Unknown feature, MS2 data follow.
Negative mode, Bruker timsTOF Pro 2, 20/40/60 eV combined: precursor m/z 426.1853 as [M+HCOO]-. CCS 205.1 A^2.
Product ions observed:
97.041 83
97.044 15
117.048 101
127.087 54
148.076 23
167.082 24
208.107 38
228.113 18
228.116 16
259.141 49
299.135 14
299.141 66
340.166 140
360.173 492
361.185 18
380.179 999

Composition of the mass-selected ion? C20H26F2N3O5-
List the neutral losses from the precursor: CH2O2 (formic acid from the adduct) to 380.179
Which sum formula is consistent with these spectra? C19H25F2N3O3
Tentative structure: O=C(CNC(=O)C1CCN(C(=O)CCc2ccccc2)CC1)NCC(F)F
Name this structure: N-(2,2-difluoroethyl)-2-{[1-(3-phenylpropanoyl)piperidin-4-yl]formamido}acetamide
